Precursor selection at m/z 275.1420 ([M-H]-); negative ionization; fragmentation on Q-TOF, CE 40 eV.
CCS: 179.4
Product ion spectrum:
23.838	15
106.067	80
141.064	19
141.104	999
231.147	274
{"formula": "C15H20N2O3", "smiles": "CN1CCCCC1C(=O)Nc1ccc(C)c(C(=O)O)c1", "name": "2-methyl-5-(1-methylpiperidine-2-amido)benzoic acid"}
